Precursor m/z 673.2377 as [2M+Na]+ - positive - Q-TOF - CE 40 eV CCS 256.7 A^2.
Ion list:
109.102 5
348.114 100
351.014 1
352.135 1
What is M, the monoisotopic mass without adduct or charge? 325.1238
Which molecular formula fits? C15H17F2N3O3
How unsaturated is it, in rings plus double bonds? 8
Structure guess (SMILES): N(C(=O)CCNC(=O)c1ccc(F)cc1F)C1CCN(C)C1=O
